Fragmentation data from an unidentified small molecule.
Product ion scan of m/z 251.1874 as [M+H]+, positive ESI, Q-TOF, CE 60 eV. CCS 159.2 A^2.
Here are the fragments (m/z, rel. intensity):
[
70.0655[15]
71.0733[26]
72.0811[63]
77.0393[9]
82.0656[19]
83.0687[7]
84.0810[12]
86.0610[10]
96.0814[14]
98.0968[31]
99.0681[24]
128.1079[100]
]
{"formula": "C13H22N4O", "name": "4-[(5-cyclopropyl-4-methyl-4H-1,2,4-triazol-3-yl)methyl]-6-methyl-1,4-oxazepane", "smiles": "CC1COCCN(Cc2nnc(C3CC3)n2C)C1"}
